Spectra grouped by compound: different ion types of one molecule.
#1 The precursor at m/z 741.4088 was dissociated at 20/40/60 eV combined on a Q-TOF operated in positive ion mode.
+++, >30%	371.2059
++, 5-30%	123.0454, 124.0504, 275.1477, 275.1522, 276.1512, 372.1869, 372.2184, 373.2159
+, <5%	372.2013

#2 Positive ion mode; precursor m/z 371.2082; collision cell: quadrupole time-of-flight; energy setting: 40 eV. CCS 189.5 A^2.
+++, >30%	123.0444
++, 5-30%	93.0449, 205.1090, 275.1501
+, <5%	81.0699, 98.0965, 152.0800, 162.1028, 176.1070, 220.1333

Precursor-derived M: 370.2008 from 741.4088 as [2M+H]+, 370.2009 from 371.2082 as [M+H]+.
formula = C20H26N4O3
fragments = from the [2M+H]+ precursor, 371.2059 C20H27N4O3+, 275.1522 C14H19N4O2+, 123.0454 C7H7O2+
smiles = n1cncc(CN(C(C)=O)C2CCCN(C(=O)c3oc(C)cc3C)CC2)c1
